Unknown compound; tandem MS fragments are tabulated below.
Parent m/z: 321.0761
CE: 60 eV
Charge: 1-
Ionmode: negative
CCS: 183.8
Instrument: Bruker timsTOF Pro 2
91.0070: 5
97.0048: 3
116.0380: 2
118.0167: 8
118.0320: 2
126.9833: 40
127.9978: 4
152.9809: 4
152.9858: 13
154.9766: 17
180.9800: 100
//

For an [M-H]- ion, the uncharged species has mass 321.0761 + 1.0073 = 322.0834 Da.
Formula: C14H15ClN4O3, +0.3 ppm, RDBE 9 (one of 83 candidates at 10 ppm).
MS2 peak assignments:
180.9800 C7H2ClN2O2-, loss of C7H12N2O
152.9858 C6H2ClN2O-, loss of C8H12N2O2
Candidate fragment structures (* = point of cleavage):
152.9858 *NC(=O)c1cnc(*)c(Cl)c1
Assigned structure Cc1noc(CNC(=O)c2cnc(OCC3CC3)c(Cl)c2)n1; molecular formula C14H15ClN4O3.
